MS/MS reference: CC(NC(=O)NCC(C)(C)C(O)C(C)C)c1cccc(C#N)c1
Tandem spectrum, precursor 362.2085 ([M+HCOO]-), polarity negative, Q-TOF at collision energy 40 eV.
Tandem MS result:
-----
1) {71.050, 0.050} C4H7O-
2) {102.035, 0.434} C7H4N-
3) {113.097, 1.000} C7H13O-
4) {144.139, 0.119} C8H18NO-
5) {145.077, 0.057} C9H9N2-
6) {170.118, 0.118} C9H16NO2-
7) {171.056, 0.216} C10H7N2O-
-----
